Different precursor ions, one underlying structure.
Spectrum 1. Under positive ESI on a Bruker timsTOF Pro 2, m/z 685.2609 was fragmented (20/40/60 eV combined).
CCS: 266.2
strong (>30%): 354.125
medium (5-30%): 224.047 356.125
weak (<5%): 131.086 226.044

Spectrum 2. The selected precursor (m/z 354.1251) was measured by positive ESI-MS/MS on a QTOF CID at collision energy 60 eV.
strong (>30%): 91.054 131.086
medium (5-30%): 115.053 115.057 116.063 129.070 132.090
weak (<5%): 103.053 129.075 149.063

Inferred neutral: 331.1358 from 685.2609 as [2M+Na]+; 331.1359 from 354.1251 as [M+Na]+
- what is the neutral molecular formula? C17H21N3O2S
- Assign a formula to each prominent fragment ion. from the [2M+Na]+ precursor, 354.125 C17H21N3NaO2S+; 224.047 C7H11N3NaO2S+; 131.086 C10H11+
- Structure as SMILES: O=S(=O)(NC1CCc2cc(C)ccc21)c1cnn(C2CCC2)c1
- Identify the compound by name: 1-cyclobutyl-N-(5-methyl-2,3-dihydro-1H-inden-1-yl)-1H-pyrazole-4-sulfonamide
